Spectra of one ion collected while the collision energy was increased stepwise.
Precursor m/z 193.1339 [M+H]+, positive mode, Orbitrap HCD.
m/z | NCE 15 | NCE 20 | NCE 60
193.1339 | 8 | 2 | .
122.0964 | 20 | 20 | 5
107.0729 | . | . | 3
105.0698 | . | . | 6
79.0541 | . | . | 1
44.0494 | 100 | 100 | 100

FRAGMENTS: 122.0964 C8H12N+; 44.0494 C2H6N+
FORMULA: C11H16N2O
CLASS: Xylenes
SMILES: Cc1cccc(C)c1NC(=O)C(C)N
NAME: tocainide
